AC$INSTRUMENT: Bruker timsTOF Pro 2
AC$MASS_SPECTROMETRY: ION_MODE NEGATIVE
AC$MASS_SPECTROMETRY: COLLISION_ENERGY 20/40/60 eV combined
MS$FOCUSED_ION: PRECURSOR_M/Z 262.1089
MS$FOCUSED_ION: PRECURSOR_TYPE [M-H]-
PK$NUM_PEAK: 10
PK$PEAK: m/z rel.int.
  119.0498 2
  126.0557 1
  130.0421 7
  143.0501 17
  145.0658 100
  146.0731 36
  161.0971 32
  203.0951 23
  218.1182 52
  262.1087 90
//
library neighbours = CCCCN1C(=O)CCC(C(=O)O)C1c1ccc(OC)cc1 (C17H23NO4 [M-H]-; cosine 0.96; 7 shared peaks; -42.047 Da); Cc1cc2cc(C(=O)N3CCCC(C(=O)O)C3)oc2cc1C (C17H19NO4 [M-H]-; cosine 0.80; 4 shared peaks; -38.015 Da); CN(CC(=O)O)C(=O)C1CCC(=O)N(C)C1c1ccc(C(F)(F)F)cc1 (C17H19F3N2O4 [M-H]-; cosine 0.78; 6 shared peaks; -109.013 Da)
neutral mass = 263.1158
formula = C14H17NO4
fragments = 218.1182 C13H16NO2-; 146.0731 C10H10O-; 145.0658 C10H9O-
neutral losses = CO2 (carbon dioxide) to 218.1182
rdbe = 7
smiles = OC(=O)C1CCC(=O)N(C)C1c1ccc(OC)cc1
name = 2-(4-methoxyphenyl)-1-methyl-6-oxopiperidine-3-carboxylic acid
